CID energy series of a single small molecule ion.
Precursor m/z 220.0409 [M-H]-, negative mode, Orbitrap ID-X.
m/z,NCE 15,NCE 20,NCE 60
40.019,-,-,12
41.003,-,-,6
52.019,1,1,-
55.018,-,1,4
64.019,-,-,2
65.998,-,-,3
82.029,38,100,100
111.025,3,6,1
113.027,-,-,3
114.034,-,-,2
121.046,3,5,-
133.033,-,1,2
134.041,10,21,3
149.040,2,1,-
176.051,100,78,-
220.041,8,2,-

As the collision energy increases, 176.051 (C10H7FNO-) gives way to 82.029 (C4H4NO-) as the dominant ion.
Q: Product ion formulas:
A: 176.051 C10H7FNO-; 134.041 C8H5FN-; 82.029 C4H4NO-
Q: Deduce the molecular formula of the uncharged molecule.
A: C11H8FNO3
Q: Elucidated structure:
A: Cc1onc(-c2ccc(F)cc2)c1C(=O)O
